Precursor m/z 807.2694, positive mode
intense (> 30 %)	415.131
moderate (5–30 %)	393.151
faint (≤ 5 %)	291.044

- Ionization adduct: [2M+Na]+
- What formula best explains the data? C19H24N2O5S
- rdbe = 9
- Which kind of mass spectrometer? Bruker timsTOF Pro 2
- Energy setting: 40 eV
- Collision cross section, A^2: 265.8
